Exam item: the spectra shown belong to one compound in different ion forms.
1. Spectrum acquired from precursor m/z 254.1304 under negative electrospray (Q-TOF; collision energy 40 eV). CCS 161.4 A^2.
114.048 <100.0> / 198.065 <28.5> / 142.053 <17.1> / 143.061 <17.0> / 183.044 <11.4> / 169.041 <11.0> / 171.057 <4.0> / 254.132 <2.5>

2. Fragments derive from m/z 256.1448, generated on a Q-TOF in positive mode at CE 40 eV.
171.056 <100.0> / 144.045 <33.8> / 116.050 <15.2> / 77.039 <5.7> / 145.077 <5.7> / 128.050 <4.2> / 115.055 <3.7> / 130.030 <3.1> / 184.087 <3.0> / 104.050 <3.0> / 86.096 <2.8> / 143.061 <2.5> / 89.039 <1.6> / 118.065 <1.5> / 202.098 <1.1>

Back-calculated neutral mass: 255.1377 from 254.1304 as [M-H]-; 255.1375 from 256.1448 as [M+H]+.
{"formula": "C15H17N3O", "fragments": "from the [M-H]- precursor, 183.044 C10H5N3O-; 171.057 C10H7N2O-; 169.041 C10H5N2O-; 143.061 C9H7N2-; 142.053 C9H6N2-", "smiles": "CN(CC1CC1)C(=O)c1c[nH]nc1-c1ccccc1", "name": "N-(cyclopropylmethyl)-N-methyl-3-phenyl-1H-pyrazole-4-carboxamide"}
